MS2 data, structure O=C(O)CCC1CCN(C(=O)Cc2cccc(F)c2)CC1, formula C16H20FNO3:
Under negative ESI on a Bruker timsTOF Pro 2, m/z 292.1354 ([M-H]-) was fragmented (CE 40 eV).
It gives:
high, over 30%: [156.103 [C8H14NO2-]]
mid, 5 to 30%: [109.046 [C7H6F-], 135.025 [C8H4FO-]]
low, up to 5%: [220.115 [C13H15FNO-]]
CCS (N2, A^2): 175.2
